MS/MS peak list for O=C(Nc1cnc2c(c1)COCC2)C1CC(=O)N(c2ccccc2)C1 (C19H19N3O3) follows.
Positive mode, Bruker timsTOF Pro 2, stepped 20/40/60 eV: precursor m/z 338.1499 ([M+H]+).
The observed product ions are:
77.039 (3)
106.066 (26)
121.076 (5)
122.061 (2)
147.056 (5)
151.087 (9)
152.071 (2)
175.087 (25)
177.066 (3)
203.082 (13)
205.098 (84)
215.083 (5)
233.093 (51)
245.093 (6)
320.140 (2)
338.151 (100)
CCS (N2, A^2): 186.2
